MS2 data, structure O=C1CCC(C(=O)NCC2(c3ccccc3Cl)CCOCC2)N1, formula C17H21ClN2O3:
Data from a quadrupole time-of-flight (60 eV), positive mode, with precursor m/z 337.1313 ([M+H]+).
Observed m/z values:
Mz: [84.044,89.039,103.055,115.055,125.016,127.054,128.063,130.078,141.028,141.069,142.074,155.080,156.095,165.047]
i: [1.00,0.06,0.06,0.07,0.78,0.15,0.25,0.13,0.06,0.04,0.03,0.04,0.04,0.06]
ion: ["C4H6NO+","C7H5+","C8H7+","C9H7+","C7H6Cl+","C10H7+","C10H8+","C10H10+",null,"C11H9+","C6H10N2O2+","C7H11N2O2+","C12H12+","C10H10Cl+"]
